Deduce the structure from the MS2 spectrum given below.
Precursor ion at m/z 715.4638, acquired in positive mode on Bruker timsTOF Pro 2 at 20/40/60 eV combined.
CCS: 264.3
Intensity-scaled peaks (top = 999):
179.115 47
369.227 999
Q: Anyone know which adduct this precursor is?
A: [2M+Na]+
Q: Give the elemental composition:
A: C19H30N4O2
Q: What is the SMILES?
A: CC(=O)N1CCC(CN(C)C(=O)NCc2ccc(C)cc2N(C)C)C1
Q: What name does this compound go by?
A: 3-[(1-acetylpyrrolidin-3-yl)methyl]-1-{[2-(dimethylamino)-4-methylphenyl]methyl}-3-methylurea
